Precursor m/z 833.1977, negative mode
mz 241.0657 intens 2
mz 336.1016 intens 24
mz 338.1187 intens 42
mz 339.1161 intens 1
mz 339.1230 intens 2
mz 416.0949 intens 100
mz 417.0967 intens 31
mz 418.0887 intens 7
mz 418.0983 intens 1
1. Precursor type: [2M-H]-
2. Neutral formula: C16H23N3O6S2
3. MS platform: Bruker timsTOF Pro 2
4. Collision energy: 20/40/60 eV combined
5. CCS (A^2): 274.2
